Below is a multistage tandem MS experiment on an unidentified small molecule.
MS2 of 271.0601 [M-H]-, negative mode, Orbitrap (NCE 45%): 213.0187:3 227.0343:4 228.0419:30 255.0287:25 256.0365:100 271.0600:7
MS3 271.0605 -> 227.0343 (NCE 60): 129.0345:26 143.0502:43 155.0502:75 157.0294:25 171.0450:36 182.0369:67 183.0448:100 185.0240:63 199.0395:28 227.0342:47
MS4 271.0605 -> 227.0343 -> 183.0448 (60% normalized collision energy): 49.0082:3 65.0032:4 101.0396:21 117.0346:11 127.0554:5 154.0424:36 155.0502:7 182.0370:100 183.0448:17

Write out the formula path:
C15H11O5- -(C2H4O)-> C13H7O4- -(CO2)-> C12H7O2-
Identify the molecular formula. C15H12O5
Compound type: Coumarins and derivatives
Biosynthetic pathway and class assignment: Shikimates and Phenylpropanoids; Coumarins
Name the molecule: Alternariol monomethyl ether
Best-matching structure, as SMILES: COc1cc(O)c2c(=O)oc3cc(O)cc(C)c3c2c1
